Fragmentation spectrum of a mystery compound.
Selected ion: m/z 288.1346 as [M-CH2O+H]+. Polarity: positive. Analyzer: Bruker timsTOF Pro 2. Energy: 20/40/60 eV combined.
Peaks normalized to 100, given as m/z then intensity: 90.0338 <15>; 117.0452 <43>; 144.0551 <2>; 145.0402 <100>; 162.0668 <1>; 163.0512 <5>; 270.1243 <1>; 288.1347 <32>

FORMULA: C16H19N3O4
SMILES: Cn1cc(C(=O)NC2CCC(C(=O)O)CC2)c(-c2ccco2)n1
